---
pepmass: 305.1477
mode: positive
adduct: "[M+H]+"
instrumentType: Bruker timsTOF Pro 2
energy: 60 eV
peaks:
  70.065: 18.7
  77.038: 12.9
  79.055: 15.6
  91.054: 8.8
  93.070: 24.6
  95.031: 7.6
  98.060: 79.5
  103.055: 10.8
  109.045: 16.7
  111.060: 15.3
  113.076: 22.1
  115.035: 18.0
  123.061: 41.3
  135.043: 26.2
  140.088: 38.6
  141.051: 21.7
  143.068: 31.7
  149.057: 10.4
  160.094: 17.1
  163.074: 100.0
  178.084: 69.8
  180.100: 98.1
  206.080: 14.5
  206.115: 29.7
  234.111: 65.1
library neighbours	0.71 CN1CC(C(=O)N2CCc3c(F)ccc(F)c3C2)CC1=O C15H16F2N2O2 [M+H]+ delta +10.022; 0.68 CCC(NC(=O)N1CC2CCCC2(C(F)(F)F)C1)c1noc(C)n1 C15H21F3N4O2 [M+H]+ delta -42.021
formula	C14H19F3N2O2
groups	amide; lactam; pyrrolidine; trifluoromethyl
smiles	CN1CC(C(=O)N2CC3CCCC3(C(F)(F)F)C2)CC1=O
